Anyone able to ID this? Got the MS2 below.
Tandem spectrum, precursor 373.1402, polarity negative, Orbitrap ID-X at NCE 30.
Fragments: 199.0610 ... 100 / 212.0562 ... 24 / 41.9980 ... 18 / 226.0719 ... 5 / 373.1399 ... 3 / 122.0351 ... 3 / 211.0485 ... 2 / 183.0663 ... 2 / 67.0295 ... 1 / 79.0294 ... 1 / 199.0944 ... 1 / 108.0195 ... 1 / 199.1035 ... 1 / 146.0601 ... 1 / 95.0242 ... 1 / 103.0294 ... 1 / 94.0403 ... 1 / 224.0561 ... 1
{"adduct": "[M-H]-", "neutral_mass": "374.1491", "fragments": "226.0719 C11H8N5O-; 212.0562 C10H6N5O-; 122.0351 C5H4N3O-; 41.9980 CNO-", "formula": "C20H18N6O2", "groups": "amide; benzene ring; pyridine; imidazole", "smiles": "Cc1ccc(C)c(NC(=O)Cn2cnc(-c3noc(-c4ccncc4)n3)c2)c1"}
